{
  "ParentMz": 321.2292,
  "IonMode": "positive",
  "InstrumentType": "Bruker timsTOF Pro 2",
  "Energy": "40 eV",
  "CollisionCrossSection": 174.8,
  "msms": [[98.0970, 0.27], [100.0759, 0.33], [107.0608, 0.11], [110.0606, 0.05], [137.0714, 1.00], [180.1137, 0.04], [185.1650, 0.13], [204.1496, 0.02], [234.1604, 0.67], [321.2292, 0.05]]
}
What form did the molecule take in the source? [M+H]+. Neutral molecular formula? C17H28N4O2. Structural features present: tertiary amine, piperidine, morpholine, pyrazole. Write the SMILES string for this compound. C1CC(CN2CCOCC2)CN(Cc2n[nH]c3c2COCC3)C1. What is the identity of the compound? 4-{[(3S)-1-({1H,4H,6H,7H-pyrano[4,3-c]pyrazol-3-yl}methyl)piperidin-3-yl]methyl}morpholine.
